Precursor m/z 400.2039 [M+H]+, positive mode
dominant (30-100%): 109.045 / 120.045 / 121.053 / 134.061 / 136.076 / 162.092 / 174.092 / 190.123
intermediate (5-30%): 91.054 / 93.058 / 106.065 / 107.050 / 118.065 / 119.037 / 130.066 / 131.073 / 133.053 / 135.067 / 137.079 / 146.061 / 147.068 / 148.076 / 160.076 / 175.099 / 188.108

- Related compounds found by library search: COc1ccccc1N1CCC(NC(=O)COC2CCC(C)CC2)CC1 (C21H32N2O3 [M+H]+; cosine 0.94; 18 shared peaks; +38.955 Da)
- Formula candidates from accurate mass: C22H26FN3O3 (+2.0 ppm), C19H31Cl2N5 (+2.4 ppm), C20H28F3N3S (+2.6 ppm), C12H30FN9OS2 (-8.1 ppm), C12H30ClN9O2S (+8.7 ppm); 80 CHNOPSFCl formulas within 10 ppm
- What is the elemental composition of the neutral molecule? C22H26FN3O3
- Label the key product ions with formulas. 162.092 C10H12NO+, 136.076 C8H10NO+, 109.045 C7H6F+
- Indicative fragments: 109.045 = fluorobenzyl, 91.054 = benzyl/tropylium
- Compute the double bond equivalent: 11
- SMILES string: Fc1cccc(CC(=O)NCC(=O)NC2CCN(c3ccccc3OC)CC2)c1
- Which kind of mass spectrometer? Bruker timsTOF Pro 2
- Collision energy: 60 eV
- Collision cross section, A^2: 193.1
